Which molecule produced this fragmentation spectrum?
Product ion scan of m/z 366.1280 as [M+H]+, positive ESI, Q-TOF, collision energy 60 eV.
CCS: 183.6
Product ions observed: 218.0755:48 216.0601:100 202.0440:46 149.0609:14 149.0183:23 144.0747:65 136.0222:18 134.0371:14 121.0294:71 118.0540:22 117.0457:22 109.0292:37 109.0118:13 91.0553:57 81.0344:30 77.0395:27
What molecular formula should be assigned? C20H19N3O2S. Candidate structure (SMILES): c1ccc(-n2c(SCC3COc4ccccc4O3)nnc2C2CC2)cc1.
